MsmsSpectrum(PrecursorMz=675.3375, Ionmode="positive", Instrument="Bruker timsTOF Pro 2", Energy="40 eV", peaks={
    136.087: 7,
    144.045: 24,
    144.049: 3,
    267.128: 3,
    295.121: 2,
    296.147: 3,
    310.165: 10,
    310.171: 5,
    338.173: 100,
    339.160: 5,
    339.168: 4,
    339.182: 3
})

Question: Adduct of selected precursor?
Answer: [2M+H]+
Question: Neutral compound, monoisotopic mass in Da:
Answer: 337.1651
Question: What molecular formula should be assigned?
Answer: C17H19N7O
Question: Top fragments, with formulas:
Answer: 338.173 C17H20N7O+, 144.045 C9H6NO+, 136.087 C7H10N3+
Question: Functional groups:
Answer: amide, benzene ring
Question: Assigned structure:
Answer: CN(Cc1nnc(C2CC2)n1C)C(=O)c1ccc(-n2ccnn2)cc1
